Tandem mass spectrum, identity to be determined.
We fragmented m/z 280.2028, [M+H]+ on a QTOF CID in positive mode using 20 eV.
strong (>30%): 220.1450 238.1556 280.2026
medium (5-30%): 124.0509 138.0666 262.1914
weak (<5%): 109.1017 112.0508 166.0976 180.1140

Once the [M+H]+ adduct is accounted for, M = 280.2028 - 1.0073 = 279.1955 Da.
Even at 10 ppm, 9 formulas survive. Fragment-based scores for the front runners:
C15H25N3O2 +3.0 ppm, 100%
C10H26ClN7 +6.1 ppm, 88%
C8H22FN9O +8.6 ppm, 89%
The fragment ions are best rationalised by C15H25N3O2 (delta +3.0 ppm, RDBE 5).
Which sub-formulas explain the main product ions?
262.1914 C15H24N3O+, loss of water (H2O)
238.1556 C12H20N3O2+, loss of propene (C3H6)
220.1450 C12H18N3O+, loss of C3H8O
138.0666 C6H8N3O+, loss of C9H18O
124.0509 C5H6N3O+, loss of C10H20O
Fragment-to-structure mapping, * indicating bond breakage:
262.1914 *C1CCN(c2nccnc2OC(C)C)CC(C)(C)C1
238.1556 *Oc1nccnc1N1CCC(O)CC(C)(C)C1
220.1450 *c1nccnc1N1CCC(O)CC(C)(C)C1
We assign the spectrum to 6,6-dimethyl-1-[3-(propan-2-yloxy)pyrazin-2-yl]azepan-4-ol, formula C15H25N3O2, SMILES CC(C)Oc1nccnc1N1CCC(O)CC(C)(C)C1.
